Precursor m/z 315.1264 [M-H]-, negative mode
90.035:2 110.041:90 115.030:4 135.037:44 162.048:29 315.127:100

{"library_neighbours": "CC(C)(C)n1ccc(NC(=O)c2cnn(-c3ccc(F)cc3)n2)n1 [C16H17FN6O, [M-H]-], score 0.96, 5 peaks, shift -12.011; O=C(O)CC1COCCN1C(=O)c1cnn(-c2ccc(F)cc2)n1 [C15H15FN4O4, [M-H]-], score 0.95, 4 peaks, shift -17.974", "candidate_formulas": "C16H17FN4O2 (+0.4 ppm), C13H23F3O3S (+5.3 ppm), C11H23F2N2O4P (-8.5 ppm); 45 CHNOPSFCl formulas within 10 ppm", "formula": "C16H17FN4O2", "fragments": "162.048 C8H5FN3-", "rdbe": "10", "name": "rac-N-[(3aR,6aS)-hexahydro-2H-cyclopenta[b]furan-3a-yl]-2-(4-fluorophenyl)-2H-1,2,3-triazole-4-carboxamide", "smiles": "O=C(NC12CCCC1OCC2)c1cnn(-c2ccc(F)cc2)n1", "instrument": "Bruker timsTOF Pro 2", "collision_energy": "stepped 20/40/60 eV", "ccs": "178.9"}
